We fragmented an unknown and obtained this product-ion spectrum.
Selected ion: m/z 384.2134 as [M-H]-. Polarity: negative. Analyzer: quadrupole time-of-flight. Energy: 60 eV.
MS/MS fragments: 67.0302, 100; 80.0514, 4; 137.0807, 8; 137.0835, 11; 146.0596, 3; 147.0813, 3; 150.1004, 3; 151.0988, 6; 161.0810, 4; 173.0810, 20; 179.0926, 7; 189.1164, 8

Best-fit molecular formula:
C19H27N7O2
functional_groups:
amide, alcohol, aniline nitrogen, pyrrolidine, pyrazole, pyrimidine
Any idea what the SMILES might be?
CN(C)c1cc(N2CC(O)CC2CNC(=O)C2CC(n3cccn3)C2)ncn1
